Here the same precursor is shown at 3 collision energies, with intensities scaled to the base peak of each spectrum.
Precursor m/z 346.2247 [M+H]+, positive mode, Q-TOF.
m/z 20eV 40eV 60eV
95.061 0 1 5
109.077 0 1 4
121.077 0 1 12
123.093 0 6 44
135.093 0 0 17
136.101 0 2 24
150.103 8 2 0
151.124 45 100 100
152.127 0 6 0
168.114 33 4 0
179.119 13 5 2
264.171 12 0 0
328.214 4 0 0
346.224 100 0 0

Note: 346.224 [C18H28N5O2+] is the top peak at low CE, replaced by 151.124 [C9H15N2+] once the energy is high.
- Note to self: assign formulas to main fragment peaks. 264.171 C14H22N3O2+, 179.119 C10H15N2O+, 168.114 C8H14N3O+, 151.124 C9H15N2+, 136.101 C8H12N2+, 135.093 C8H11N2+, 123.093 C7H11N2+, 121.077 C7H9N2+
- Which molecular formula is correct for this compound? C18H27N5O2
- Give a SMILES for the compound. CCc1nn(C)c(CC)c1CC(=O)NC1CCOC1c1cnn(C)c1
